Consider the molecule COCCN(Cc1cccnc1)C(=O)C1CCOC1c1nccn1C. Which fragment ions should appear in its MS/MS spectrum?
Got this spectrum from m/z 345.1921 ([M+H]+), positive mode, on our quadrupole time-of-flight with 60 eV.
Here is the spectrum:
DOMINANT (over 30%)	92.0505 [C6H6N+], 111.0562 [C5H7N2O+], 133.0768 [C8H9N2+]
INTERMEDIATE (5 to 30%)	83.0612 [C4H7N2+], 97.0293 [C5H5O2+], 109.0406 [C5H5N2O+], 119.0608 [C7H7N2+], 120.0689 [C7H8N2+], 121.0767 [C7H9N2+], 135.0925 [C8H11N2+], 148.0637 [C8H8N2O+], 179.0825 [C9H11N2O2+]
